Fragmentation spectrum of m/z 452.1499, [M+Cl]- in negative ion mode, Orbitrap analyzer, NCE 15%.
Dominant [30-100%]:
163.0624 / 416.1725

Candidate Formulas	C23H23N5O3 (+1.0 ppm), C11H26F2N9O4P (-2.0 ppm), C19H27F3N3O2P (+2.9 ppm), C13H21F6N9 (-4.6 ppm); 56 CHNOPSFCl formulas within 5 ppm
Formula	C23H23N5O3
Fragments	416.1725 C23H22N5O3-; 163.0624 C7H7N4O-
Groups	methoxy, urea, benzene ring, furan
Smiles	c1cc(OC)ccc1C(NC(=O)NCc1nc(-c2ccco2)n[nH]1)c1ccc(C)cc1
